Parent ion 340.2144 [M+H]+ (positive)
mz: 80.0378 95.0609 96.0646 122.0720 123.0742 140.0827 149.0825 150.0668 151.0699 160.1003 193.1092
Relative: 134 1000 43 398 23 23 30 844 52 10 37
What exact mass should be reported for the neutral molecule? 339.2059
Determine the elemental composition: C19H25N5O
Functional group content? amide, aniline nitrogen, benzene ring, piperazine
Top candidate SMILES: CCC1CN(c2ccccc2)CCN1C(=O)c1cnc(N(C)C)cn1
Instrument: Bruker timsTOF Pro 2
Collision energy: 40 eV
Collision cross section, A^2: 185.3
